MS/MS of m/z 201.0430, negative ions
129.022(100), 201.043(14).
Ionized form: [M-H]-. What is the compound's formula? C8H11ClN2O2. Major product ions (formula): 129.022 C5H6ClN2-. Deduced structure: Cc1nn(CCC(=O)O)c(C)c1Cl. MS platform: Orbitrap ID-X. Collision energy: NCE 15/20/60 merged.
